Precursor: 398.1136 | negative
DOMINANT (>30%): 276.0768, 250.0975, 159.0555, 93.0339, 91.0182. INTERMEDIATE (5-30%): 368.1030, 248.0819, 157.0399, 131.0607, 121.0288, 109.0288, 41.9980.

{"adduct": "[M-H]-", "formula": "C23H17N3O4", "fragments": "276.0768 C16H10N3O2-, 159.0555 C9H7N2O-, 93.0339 C6H5O-", "diagnostic_ions": "41.9980 = cyanate", "smiles": "c1(=O)c2ccccc2nc(C)n1-c1cccc(NC(=O)c2ccc3c(c2)OCO3)c1", "instrument": "Orbitrap ID-X", "collision_energy": "NCE 60%"}
